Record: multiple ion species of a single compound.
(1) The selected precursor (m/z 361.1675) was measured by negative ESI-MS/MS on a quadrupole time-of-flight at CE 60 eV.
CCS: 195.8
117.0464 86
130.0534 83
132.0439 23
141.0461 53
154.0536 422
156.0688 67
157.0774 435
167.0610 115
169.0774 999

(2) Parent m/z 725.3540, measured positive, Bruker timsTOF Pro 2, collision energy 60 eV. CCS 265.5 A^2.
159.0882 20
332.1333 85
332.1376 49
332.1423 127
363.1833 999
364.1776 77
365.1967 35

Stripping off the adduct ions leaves 362.1748 from 361.1675 as [M-H]-; 362.1734 from 725.3540 as [2M+H]+.
Which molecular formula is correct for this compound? C21H22N4O2. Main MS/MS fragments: from the [M-H]- precursor, 169.0774 C11H9N2-; 167.0610 C11H7N2-; 157.0774 C10H9N2-; 154.0536 C10H6N2-; 117.0464 C7H5N2-. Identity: 3-[2-(2-cyclopropyl-1H-1,3-benzodiazol-1-yl)acetamido]-N,2-dimethylbenzamide. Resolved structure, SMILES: CNC(=O)c1cccc(NC(=O)Cn2c(C3CC3)nc3ccccc32)c1C.
